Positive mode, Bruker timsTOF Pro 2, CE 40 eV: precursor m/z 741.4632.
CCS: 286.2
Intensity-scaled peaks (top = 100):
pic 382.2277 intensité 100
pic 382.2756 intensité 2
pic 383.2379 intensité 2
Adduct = [2M+Na]+
Formula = C21H30FN3O
